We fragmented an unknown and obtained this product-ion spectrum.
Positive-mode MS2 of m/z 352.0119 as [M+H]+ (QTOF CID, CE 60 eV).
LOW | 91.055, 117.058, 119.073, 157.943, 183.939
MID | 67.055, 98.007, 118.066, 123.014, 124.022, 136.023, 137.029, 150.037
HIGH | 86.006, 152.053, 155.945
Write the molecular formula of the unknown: C14H14BrN3OS. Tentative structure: O=C(NC1(c2nccs2)CCCC1)c1ccc(Br)cn1.
